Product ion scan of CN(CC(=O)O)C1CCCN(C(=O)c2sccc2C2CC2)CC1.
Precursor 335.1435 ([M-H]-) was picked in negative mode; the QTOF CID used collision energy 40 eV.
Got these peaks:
strong (>30%): 86.023 [C3H4NO2-] 88.039 [C3H6NO2-] 123.027 [C7H7S-] 123.031 [C6H5NO2-] 123.038 218.099
